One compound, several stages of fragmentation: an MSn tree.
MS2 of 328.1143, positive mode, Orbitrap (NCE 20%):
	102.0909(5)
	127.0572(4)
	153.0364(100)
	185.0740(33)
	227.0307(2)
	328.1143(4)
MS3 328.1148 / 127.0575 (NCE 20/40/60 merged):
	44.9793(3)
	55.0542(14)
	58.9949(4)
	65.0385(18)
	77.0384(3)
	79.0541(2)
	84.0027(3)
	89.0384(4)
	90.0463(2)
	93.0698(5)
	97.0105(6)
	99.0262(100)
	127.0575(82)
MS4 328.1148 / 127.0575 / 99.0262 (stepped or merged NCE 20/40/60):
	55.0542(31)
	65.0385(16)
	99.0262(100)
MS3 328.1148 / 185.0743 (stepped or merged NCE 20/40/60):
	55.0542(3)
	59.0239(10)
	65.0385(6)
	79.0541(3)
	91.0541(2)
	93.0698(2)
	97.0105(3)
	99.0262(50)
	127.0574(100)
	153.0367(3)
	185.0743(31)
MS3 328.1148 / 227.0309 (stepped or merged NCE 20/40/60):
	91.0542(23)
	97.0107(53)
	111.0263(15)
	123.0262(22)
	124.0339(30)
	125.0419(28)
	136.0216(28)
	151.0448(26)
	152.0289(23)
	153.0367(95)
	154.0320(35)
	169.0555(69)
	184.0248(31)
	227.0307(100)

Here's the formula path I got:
C14H22N3O2S2+, minus C7H11N3O2S gives C7H11S+, minus C2H4 gives C5H7S+
C14H22N3O2S2+, minus C6H9NOS gives C8H13N2OS+
C14H22N3O2S2+, minus C5H11NO gives C9H11N2OS2+
ADDUCT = [M+H]+
FORMULA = C14H21N3O2S2
SMILES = CCc1c(C(=O)NNC(=S)NCC2CCCO2)csc1C
